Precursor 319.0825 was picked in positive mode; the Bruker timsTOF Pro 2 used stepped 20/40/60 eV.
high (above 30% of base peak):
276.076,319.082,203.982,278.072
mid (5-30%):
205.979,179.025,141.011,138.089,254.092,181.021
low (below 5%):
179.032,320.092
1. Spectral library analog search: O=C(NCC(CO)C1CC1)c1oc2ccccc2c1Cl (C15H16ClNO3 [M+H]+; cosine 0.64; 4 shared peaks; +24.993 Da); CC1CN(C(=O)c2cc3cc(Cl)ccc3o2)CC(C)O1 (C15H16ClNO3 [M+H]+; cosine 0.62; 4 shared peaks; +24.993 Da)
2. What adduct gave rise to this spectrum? [M+Na]+
3. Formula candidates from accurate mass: C14H17ClN2O3 (+1.7 ppm), C11H18ClFN2O4 (-2.1 ppm), C11H17FO8 (+8.6 ppm); 42 CHNOPSFCl formulas within 10 ppm
4. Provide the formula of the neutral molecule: C14H17ClN2O3
5. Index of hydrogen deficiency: 7
6. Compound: 6-chloro-10-(2-methoxyethyl)-9-methyl-8-oxa-10,12-diazatricyclo[7.3.1.0,2,7]trideca-2,4,6-trien-11-one
7. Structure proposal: COCCN1C(=O)NC2CC1(C)Oc1c(Cl)cccc12
